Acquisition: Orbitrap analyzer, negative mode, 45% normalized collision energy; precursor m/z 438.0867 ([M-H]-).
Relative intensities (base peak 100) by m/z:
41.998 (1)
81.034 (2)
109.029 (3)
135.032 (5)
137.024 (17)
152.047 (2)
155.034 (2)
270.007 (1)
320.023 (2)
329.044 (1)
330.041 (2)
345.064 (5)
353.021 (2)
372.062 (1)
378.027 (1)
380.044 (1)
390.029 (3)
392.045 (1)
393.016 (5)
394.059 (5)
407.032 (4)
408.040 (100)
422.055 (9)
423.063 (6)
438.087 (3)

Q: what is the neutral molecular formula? C22H18ClN3O5. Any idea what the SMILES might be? COc1cc(C(=O)Nc2ccc(Cl)c(-c3nc4ncccc4o3)c2)cc(OC)c1OC.
